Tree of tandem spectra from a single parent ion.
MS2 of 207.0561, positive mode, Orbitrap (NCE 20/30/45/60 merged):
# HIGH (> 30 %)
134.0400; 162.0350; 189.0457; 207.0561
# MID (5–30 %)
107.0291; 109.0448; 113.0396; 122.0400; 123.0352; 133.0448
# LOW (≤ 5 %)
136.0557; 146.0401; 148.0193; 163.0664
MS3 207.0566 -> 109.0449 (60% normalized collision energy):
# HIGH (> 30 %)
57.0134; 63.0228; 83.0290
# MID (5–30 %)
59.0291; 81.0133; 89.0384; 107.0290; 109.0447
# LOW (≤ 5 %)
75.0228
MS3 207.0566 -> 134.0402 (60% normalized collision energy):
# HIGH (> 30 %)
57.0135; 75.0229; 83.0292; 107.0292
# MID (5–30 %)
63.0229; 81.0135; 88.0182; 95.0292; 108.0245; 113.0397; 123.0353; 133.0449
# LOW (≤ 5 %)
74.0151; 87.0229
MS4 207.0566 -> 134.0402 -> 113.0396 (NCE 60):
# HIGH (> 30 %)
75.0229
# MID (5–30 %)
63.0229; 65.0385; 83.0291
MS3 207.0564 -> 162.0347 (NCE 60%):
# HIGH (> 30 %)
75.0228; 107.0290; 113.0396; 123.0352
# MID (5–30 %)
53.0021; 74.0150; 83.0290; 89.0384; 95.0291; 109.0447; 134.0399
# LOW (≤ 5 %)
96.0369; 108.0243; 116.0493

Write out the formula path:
C10H8FN2O2+ -(CH3NO)-> C9H5FNO+
{"adduct": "[M+H]+", "formula": "C10H7FN2O2", "smiles": "O=C(O)c1cn[nH]c1-c1ccc(F)cc1", "name": "3-(4-fluorophenyl)-1H-pyrazole-4-carboxylic acid"}
